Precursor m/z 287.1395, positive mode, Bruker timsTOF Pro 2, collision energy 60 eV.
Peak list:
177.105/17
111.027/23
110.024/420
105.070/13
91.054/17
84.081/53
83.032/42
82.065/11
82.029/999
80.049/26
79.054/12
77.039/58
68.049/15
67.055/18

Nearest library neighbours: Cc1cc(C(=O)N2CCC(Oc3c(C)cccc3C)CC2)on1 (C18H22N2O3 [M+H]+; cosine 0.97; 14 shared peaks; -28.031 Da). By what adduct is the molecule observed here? [M+H]+. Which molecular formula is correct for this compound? C16H18N2O3. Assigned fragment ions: 110.024 C5H4NO2+; 84.081 C5H10N+; 82.029 C4H4NO+; 77.039 C6H5+. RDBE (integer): 9. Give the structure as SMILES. Cc1cc(C(=O)N2CCC(Oc3ccccc3)CC2)on1. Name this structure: 1-(3-methyl-1,2-oxazole-5-carbonyl)-4-phenoxypiperidine.
